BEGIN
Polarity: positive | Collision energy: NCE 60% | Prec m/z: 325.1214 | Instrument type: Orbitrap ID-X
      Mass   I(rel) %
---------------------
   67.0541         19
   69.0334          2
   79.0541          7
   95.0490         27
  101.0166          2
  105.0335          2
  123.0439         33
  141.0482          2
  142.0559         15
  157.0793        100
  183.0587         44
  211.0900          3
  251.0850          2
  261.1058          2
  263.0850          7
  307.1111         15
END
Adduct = [M+H]+
Neutral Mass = 324.1144
Fragments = 183.0587 C8H11N2OS+, 157.0793 C7H13N2S+, 123.0439 C7H7O2+, 95.0490 C6H7O+, 67.0541 C5H7+
Formula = C15H20N2O4S
Rdbe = 7
Smiles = CC(C)(C)c1csc(NC(=O)C2C3CCC(O3)C2C(=O)O)n1
Name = 3-[(4-tert-butyl-1,3-thiazol-2-yl)carbamoyl]-7-oxabicyclo[2.2.1]heptane-2-carboxylic acid
